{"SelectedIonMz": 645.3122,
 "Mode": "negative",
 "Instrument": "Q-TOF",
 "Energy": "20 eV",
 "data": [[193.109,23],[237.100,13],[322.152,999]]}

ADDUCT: [2M-H]-
NEUTRAL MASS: 323.1594
FORMULA: C14H21N5O4
SMILES: C(C(=O)O)n1ccc(NC(=O)C2CCCN2C(=O)NC(C)C)n1
